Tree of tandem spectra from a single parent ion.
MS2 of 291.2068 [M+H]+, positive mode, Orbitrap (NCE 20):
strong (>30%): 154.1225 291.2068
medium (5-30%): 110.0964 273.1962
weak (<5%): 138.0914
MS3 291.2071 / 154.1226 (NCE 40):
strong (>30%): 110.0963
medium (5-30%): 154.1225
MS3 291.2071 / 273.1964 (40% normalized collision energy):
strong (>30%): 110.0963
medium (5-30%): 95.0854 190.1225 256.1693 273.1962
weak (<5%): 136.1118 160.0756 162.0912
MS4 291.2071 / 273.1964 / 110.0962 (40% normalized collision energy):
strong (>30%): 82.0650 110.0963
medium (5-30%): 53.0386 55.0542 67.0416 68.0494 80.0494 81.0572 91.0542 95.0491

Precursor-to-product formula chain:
C17H27N2O2+, minus C8H11NO gives C9H16NO+
C17H27N2O2+, minus H2O gives C17H25N2O+, minus C10H13NO gives C7H12N+
Formula: C17H26N2O2
Smiles: CCc1ccc(O)c(NC(=O)CC(C)C2CCCNC2)c1
